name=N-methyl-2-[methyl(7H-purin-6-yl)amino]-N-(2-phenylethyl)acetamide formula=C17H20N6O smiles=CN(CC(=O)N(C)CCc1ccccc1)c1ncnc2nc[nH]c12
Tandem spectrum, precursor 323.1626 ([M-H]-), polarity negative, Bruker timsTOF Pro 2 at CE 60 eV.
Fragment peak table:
90.0098: 6; 92.0256: 3; 117.0202: 90 = C5HN4-; 118.0281: 100; 132.0437: 8; 133.0392: 2; 133.0515: 3 = C6H5N4-; 134.0464: 3 = C5H4N5-; 144.0316: 17 = C6H2N5-; 145.0392: 12; 146.0469: 38 = C6H4N5-; 148.0623: 3 = C6H6N5-; 160.0627: 20 = C7H6N5-; 173.0344: 8 = C7H3N5O-; 189.0897: 2 = C8H9N6-
